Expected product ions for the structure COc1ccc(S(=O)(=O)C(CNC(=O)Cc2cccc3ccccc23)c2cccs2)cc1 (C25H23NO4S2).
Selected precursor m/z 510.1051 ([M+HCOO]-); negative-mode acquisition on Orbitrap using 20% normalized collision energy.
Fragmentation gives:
[
(41.998 38) <CNO->
(44.998 87)
(141.070 5)
(171.011 23) <C7H7O3S->
(184.076 92)
(267.014 100) <C12H11O3S2->
]
